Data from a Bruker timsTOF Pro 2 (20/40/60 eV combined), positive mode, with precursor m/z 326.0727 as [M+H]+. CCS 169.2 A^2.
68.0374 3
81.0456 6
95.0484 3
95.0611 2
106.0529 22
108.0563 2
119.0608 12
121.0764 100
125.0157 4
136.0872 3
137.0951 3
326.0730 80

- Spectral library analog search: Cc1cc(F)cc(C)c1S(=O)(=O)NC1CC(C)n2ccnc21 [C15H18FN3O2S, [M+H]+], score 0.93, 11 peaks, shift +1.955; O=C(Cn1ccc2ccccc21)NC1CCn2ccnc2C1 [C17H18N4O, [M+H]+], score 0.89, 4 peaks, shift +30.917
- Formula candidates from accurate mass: C14H13ClF5N (-0.8 ppm), C14H16ClN3O2S (+0.8 ppm), C10H6F3N9O (+2.1 ppm), C17H9F2N3O2 (-2.6 ppm), C12H9F2N5O4 (+9.7 ppm); 80 CHNOPSFCl formulas within 10 ppm
- What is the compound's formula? C14H16ClN3O2S
- Parent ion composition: C14H17ClN3O2S+
- Fragment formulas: 125.0157 C7H6Cl+, 121.0764 C7H9N2+, 119.0608 C7H7N2+, 106.0529 C6H6N2+, 81.0456 C4H5N2+, 68.0374 C3H4N2+
- 2D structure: O=S(=O)(NC1CC(C)n2ccnc21)c1c(C)cccc1Cl
